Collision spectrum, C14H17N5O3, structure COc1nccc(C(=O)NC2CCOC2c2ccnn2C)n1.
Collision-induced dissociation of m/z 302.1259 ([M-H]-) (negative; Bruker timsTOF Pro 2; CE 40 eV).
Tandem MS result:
strong (>30%): 109.0411 [C5H5N2O-]
medium (5-30%): 77.0142 [C4HN2-] 111.0549 [C5H7N2O-] 134.0382 231.0872
CCS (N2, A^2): 171.8
